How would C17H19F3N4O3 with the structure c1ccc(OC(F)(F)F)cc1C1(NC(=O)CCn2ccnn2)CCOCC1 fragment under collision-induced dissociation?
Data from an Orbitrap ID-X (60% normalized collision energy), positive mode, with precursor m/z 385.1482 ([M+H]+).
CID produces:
MODERATE (5 to 30%) | 215.068 [C11H10F3O+],151.075,129.070 [C10H9+],109.045,55.018 [C3H3O+],44.013 [CH2NO+]
MAJOR (over 30%) | 175.037 [C8H6F3O+],72.044 [C3H6NO+]
